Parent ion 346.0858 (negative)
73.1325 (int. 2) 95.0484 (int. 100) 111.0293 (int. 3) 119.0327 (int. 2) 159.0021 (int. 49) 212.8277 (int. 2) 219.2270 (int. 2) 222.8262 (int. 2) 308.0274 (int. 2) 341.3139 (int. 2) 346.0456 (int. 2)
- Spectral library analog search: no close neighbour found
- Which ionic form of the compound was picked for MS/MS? [M+HCOO]-
- Which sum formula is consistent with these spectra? C14H17ClFNO3
- Formula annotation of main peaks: 159.0021 C7H5ClFO-; 95.0484 C6H7O-
- Molecular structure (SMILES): COc1cc(Cl)c(F)c(C(=O)NCC2CCCC2O)c1
- MS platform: Bruker timsTOF Pro 2
- Which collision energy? 40 eV
- Collision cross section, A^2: 175.5
